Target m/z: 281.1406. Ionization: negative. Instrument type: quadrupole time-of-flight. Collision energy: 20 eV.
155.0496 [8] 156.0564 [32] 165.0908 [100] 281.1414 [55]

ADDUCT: [M-H]-
NEUTRAL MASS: 282.1481
CANDIDATE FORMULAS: C16H18N4O (-0.7 ppm), C8H22N6O3S (+1.7 ppm), C14H23N2O2P (-6.5 ppm); 19 CHNOPSFCl formulas within 10 ppm
FORMULA: C16H18N4O
PRECURSOR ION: C16H17N4O-
SMILES: N#Cc1cccc(CNc2nnc(C3CCCCC3)o2)c1
